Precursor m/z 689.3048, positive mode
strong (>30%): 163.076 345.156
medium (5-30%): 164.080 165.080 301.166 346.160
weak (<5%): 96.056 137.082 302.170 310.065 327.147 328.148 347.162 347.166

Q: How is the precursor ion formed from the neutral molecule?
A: [2M+H]+
Q: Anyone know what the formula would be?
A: C17H20N4O4
Q: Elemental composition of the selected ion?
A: C34H41N8O8+
Q: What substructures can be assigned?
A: carboxylic acid, amide, benzene ring
Q: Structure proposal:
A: CCCOc1cccc(C(=O)N2Cc3nnc(C)n3CC2C(=O)O)c1
Q: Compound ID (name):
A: 3-methyl-7-(3-propoxybenzoyl)-5H,6H,7H,8H-[1,2,4]triazolo[4,3-a]pyrazine-6-carboxylic acid
Q: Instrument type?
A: Bruker timsTOF Pro 2
Q: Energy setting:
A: 40 eV
Q: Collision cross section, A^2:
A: 257.5
